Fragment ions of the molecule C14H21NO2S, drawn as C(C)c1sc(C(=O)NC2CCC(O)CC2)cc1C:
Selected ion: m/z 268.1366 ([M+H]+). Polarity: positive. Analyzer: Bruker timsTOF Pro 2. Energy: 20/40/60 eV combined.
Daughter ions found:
# Major [>30%]
99.0266, 153.0372, 170.0637, 268.1369
# Moderate [5-30%]
77.0388, 79.0543, 81.0701, 91.0544, 110.0189, 127.0578, 138.0137, 155.0335
